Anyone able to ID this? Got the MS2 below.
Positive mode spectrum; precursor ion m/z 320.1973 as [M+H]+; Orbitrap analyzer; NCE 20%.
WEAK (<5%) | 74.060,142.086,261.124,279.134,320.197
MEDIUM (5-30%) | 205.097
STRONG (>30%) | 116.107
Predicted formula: C17H25N3O3
Compound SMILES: CCCNC(=O)c1cccc(NC(=O)N2CCOCC(C)C2)c1
